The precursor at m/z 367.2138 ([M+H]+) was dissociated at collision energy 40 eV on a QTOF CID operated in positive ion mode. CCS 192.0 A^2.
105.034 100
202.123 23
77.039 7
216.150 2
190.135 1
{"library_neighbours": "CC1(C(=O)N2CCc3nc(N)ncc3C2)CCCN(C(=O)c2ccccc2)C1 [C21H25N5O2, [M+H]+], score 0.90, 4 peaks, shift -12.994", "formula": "C21H26N4O2", "rdbe": "11", "groups": "amide; benzene ring; piperidine; pyrazole", "smiles": "CC1(C(=O)Nc2cc3n(n2)CCCC3)CCCN(C(=O)c2ccccc2)C1"}
